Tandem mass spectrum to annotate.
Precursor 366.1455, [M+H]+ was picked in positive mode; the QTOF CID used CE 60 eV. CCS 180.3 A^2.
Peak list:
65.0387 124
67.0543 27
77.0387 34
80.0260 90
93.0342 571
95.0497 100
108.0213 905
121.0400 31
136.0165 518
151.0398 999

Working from [M+H]+: M = 366.1455 - 1.0073 = 365.1382 Da.
Formula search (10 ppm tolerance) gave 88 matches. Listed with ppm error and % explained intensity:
C13H19N9O2S -0.1 ppm, 100%
C17H20FN3O5 -1.3 ppm, 100%
C20H19N3O4 +1.8 ppm, 100%
C18H24NO5P -2.7 ppm, 100%
C10H17F2N9O4 +2.9 ppm, 100%
Result: C20H19N3O4 (+1.8 ppm, RDBE 13). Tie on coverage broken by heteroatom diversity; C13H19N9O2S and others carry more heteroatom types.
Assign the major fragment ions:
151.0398 C8H7O3+, loss of C12H13N3O
121.0400 C6H5N2O+, loss of C14H15NO3
95.0497 C6H7O+, loss of C14H13N3O3
93.0342 C6H5O+, loss of C14H15N3O3
80.0260 C3H2N3+, loss of C17H18O4
77.0387 C6H5+, loss of C14H15N3O4; phenyl
65.0387 C5H5+, loss of C15H15N3O4
The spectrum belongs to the C20H19N3O4 compound c1cccc2c1CC(c1nnc(C)o1)N(C(=O)c1cc(O)ccc1OC)C2.
